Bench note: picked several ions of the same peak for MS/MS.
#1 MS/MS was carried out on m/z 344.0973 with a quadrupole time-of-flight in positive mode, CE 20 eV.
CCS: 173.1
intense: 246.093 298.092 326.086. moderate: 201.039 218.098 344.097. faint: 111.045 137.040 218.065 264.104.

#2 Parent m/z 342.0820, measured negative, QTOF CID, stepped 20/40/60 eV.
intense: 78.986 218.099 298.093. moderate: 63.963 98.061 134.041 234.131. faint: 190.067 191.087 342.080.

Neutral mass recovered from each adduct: 343.0900 from 344.0973 as [M+H]+; 343.0893 from 342.0820 as [M-H]-.
1. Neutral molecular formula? C15H18FNO5S
2. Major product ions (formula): from the [M+H]+ precursor, 326.086 C15H17FNO4S+; 298.092 C14H17FNO3S+; 246.093 C14H13FNO2+; 218.098 C13H13FNO+; 201.039 C9H10FO2S+
3. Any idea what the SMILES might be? CS(=O)(=O)Cc1ccc(F)cc1CNC(=O)C1(C(=O)O)CCC1
